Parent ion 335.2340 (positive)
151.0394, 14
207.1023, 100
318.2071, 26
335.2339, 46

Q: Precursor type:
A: [M+H]+
Q: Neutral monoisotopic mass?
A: 334.2256
Q: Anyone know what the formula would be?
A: C19H30N2O3
Q: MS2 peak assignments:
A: 318.2071 C19H28NO3+, 207.1023 C12H15O3+, 151.0394 C8H7O3+
Q: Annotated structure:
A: COc1cc(C(=O)N2CCCC(C(C)N)C2)ccc1OCC(C)C
Q: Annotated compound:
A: 1-{1-[3-methoxy-4-(2-methylpropoxy)benzoyl]piperidin-3-yl}ethan-1-amine
Q: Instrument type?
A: Bruker timsTOF Pro 2
Q: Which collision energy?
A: 20 eV
Q: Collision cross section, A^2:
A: 192.4
